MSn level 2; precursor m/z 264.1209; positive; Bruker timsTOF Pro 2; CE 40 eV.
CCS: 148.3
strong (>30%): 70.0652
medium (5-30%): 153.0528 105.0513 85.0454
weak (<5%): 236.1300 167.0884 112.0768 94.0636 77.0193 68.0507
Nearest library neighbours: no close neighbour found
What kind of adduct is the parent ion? [M+H-H2O]+
Calc. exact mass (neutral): 281.1239
Molecular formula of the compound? C12H18F3NO3
Fragment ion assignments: 105.0513 C5H7F2+; 85.0454 C5H6F+; 70.0652 C4H8N+
Any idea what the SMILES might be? CC(C)(CC(=O)N1CCCC1CC(=O)O)C(F)(F)F
Proposed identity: 2-[1-(4,4,4-trifluoro-3,3-dimethylbutanoyl)pyrrolidin-2-yl]acetic acid
